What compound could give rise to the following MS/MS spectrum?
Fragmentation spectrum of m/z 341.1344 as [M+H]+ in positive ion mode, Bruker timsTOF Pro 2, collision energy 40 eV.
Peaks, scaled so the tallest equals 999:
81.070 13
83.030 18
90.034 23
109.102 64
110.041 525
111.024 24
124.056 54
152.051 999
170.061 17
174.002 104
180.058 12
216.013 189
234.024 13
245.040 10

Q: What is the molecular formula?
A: C16H21FN2O3S
Q: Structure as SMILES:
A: C1CC2CCCCC2N1S(=O)(=O)c1ccc(F)c(NC(C)=O)c1
